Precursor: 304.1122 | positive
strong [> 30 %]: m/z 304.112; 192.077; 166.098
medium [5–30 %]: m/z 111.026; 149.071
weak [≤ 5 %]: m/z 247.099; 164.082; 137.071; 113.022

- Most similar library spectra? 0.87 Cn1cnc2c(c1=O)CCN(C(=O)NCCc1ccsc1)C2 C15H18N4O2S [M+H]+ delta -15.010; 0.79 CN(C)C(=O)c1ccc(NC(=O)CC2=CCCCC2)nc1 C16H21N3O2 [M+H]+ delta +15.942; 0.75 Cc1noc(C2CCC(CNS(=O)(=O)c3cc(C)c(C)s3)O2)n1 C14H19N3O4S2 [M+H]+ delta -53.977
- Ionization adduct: [M+H]+
- Possible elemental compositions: C10H12F3N7O (-2.0 ppm), C15H17N3O2S (+2.6 ppm), C12H16ClF2N5 (-4.3 ppm); 44 CHNOPSFCl formulas within 10 ppm
- Formula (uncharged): C15H17N3O2S
- Which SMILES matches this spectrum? CC(C(=O)N1CCc2c(ncn(C)c2=O)C1)c1cccs1
- Which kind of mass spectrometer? Bruker timsTOF Pro 2
- Collision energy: 20 eV
- CCS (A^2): 168.7
